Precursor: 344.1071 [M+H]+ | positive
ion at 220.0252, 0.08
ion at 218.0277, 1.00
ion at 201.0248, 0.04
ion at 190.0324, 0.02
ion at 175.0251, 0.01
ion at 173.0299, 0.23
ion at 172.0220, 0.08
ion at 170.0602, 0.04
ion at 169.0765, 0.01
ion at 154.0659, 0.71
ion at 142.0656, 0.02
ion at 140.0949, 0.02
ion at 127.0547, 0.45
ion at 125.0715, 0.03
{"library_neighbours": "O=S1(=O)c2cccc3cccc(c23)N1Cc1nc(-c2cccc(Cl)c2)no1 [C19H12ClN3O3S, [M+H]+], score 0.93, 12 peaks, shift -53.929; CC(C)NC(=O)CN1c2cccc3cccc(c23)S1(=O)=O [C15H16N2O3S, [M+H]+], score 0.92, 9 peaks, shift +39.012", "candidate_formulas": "C12H12F3N7O2 (-1.8 ppm), C17H17N3O3S (+2.2 ppm), C16H20Cl2FN3 (-5.9 ppm), C22H17NOS (-9.5 ppm), C13H19ClN5O2P (+9.7 ppm); 78 CHNOPSFCl formulas within 10 ppm", "formula": "C17H17N3O3S", "smiles": "S1(=O)(=O)c2cccc3cccc(c23)N1Cc1nc(C(C)(C)C)no1", "instrument": "Bruker timsTOF Pro 2", "collision_energy": "40 eV", "ccs": "174.6"}
